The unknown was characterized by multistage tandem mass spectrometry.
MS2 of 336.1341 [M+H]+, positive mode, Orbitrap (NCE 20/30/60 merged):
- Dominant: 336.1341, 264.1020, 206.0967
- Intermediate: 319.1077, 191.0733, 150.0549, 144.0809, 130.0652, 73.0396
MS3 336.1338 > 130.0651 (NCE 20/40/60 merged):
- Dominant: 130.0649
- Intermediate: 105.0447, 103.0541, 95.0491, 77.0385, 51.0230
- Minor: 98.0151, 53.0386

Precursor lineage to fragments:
C19H18N3O3+ -(C10H10N2O3)-> C9H8N+
Empirical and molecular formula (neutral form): C19H17N3O3. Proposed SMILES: NC(=O)C1Cc2c([nH]c3ccccc23)C(c2ccc3c(c2)OCO3)N1.
